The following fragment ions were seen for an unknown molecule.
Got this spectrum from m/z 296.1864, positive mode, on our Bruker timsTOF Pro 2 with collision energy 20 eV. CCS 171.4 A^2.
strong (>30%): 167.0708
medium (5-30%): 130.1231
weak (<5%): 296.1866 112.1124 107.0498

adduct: [M+H]+
neutral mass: 295.1784
precursor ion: C16H26NO4+
fragments: 167.0708 C9H11O3+; 130.1231 C7H16NO+
formula: C16H25NO4
rdbe: 5
groups: ester; alcohol; methoxy; tertiary amine; piperidine; furan
smiles: COC(=O)c1oc(C(C)N2CCCC(C(C)O)C2)cc1C
name: methyl 5-{1-[3-(1-hydroxyethyl)piperidin-1-yl]ethyl}-3-methylfuran-2-carboxylate
